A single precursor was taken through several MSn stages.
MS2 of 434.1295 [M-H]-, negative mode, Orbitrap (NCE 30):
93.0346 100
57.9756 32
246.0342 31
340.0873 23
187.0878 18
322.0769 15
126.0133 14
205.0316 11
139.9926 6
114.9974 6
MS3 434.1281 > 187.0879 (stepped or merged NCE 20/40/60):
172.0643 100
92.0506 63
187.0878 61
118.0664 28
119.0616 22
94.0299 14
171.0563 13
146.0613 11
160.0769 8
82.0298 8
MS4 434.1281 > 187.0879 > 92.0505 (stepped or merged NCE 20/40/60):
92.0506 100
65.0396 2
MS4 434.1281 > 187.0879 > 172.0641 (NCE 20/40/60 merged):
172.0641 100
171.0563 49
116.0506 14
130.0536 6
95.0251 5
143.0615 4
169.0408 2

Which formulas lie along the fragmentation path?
C22H20N5O3S- -(C11H9N3O2S)-> C11H11N2O- -(CH3)-> C10H8N2O-
Formula: C22H21N5O3S
Smiles: Cc1c(C(=O)CSc2n[nH]c(COc3ccccc3)n2)c(=O)n(-c2ccccc2)n1C
